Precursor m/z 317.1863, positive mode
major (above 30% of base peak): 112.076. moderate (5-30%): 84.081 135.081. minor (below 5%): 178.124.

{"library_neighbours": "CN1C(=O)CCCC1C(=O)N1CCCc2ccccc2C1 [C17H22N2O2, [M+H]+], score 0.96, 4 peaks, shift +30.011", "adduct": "[M+H]+", "formula": "C18H24N2O3", "fragments": "135.081 C9H11O+, 112.076 C6H10NO+, 84.081 C5H10N+", "groups": "amide, lactam, methoxy, benzene ring", "smiles": "COc1ccc2c(c1)N(C(=O)C1CCCC(=O)N1C)CCCC2", "instrument": "Bruker timsTOF Pro 2", "collision_energy": "40 eV", "ccs": "175.6"}
